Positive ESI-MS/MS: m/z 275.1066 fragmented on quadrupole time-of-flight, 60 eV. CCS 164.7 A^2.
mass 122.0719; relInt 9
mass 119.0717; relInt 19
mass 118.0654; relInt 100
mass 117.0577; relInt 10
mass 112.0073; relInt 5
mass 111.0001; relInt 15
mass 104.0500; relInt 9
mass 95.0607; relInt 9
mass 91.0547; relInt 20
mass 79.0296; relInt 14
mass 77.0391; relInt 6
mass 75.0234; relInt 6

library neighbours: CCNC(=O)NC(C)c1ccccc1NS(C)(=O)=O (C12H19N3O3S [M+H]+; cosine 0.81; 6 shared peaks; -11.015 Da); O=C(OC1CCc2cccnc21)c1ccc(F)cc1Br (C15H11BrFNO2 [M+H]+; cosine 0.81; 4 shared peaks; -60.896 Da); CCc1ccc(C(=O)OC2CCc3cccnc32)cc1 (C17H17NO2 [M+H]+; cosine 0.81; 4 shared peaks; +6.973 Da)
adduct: [M+H]+
neutral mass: 274.0985
formula: C14H15ClN4
precursor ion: C14H16ClN4+
fragments: 118.0654 C8H8N+, 111.0001 C6H4Cl+, 79.0296 C4H3N2+
smiles: Clc1cccc(N2CCN(c3cnccn3)CC2)c1
